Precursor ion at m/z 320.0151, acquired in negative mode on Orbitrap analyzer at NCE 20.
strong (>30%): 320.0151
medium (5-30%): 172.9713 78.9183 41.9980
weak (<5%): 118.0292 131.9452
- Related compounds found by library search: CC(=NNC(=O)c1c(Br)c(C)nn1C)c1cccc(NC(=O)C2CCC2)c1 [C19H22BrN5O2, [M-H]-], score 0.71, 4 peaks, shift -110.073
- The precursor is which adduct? [M-H]-
- Deduce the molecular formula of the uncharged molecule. C12H12BrN5O
- Key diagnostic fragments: 78.9183 = bromide, 41.9980 = cyanate
- Groups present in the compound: amide; pyridine; pyrazole; aryl bromide
- Tentative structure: Cc1nn(C)c(C(=O)NN=Cc2cccnc2)c1Br
- So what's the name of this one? 4-bromo-1,3-dimethyl-N'-(3-pyridinylmethylene)-1H-pyrazole-5-carbohydrazide
